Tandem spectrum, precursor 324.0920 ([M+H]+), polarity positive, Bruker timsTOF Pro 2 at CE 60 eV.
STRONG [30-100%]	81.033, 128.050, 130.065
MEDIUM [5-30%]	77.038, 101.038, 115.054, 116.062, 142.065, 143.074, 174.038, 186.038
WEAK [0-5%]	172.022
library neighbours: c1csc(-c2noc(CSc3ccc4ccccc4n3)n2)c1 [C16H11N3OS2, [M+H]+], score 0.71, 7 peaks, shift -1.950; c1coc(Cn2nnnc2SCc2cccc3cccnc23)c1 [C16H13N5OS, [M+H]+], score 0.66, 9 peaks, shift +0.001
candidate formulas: C16H13N5OS (+2.0 ppm), C8H14F5N5OS (+2.5 ppm), C10H20F3NO3S2 (+3.3 ppm), C9H14FN5O7 (-9.3 ppm); 65 CHNOPSFCl formulas within 10 ppm
formula: C16H13N5OS
fragments: 174.038 C10H8NS+, 143.074 C10H9N+, 130.065 C9H8N+, 128.050 C9H6N+, 81.033 C5H5O+
groups: thioether, benzene ring, pyridine, furan
smiles: c1coc(Cn2nnnc2SCc2ccc3ccccc3n2)c1
